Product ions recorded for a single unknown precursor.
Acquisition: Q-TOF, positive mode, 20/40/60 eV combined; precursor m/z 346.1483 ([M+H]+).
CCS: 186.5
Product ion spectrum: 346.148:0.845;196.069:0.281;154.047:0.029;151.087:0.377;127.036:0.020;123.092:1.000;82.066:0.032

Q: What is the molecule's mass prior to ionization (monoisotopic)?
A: 345.1401
Q: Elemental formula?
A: C17H17F2N5O
Q: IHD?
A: 11
Q: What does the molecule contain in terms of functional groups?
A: amide, benzene ring, pyrazole, aryl fluoride
Q: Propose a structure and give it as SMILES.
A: Cc1nn(C)c(C)c1CC(=O)Nc1cc(-c2c(F)cccc2F)[nH]n1
Q: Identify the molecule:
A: N-[5-(2,6-difluorophenyl)-1H-pyrazol-3-yl]-2-(1,3,5-trimethyl-1H-pyrazol-4-yl)acetamide
